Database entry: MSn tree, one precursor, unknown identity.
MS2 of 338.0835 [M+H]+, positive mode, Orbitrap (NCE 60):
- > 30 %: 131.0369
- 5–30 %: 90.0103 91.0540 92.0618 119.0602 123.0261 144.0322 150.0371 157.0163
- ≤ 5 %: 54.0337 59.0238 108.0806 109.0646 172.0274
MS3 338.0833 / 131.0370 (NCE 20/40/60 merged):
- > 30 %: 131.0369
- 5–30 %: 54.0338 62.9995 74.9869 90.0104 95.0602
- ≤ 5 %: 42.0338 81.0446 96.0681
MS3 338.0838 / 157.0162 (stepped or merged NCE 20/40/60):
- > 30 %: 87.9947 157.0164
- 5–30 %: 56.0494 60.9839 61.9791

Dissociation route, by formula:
C14H17ClN5OS+, minus C9H9N3OS gives C5H8ClN2+
C14H17ClN5OS+, minus C8H11N3S gives C6H6ClN2O+
Formula: C14H16ClN5OS
Smiles: Cc1ccc(NC(=S)NNC(=O)c2c(Cl)c(C)nn2C)cc1
Name: 2-[(4-chloro-1,3-dimethyl-1H-pyrazol-5-yl)carbonyl]-N-(4-methylphenyl)hydrazinecarbothioamide
